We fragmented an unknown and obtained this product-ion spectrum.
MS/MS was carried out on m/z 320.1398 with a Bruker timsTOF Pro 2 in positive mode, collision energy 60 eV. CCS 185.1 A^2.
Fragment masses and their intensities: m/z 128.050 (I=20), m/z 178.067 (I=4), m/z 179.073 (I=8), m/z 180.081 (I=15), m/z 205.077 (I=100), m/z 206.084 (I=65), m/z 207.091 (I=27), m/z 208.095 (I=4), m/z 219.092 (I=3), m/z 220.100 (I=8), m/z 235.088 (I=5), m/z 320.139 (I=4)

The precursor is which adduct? [M+H]+
Anyone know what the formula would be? C19H17N3O2
Q: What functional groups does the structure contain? amide; benzene ring; pyridine; morpholine
SMILES: O=C(c1cc(-c2cccnc2)nc2ccccc12)N1CCOCC1
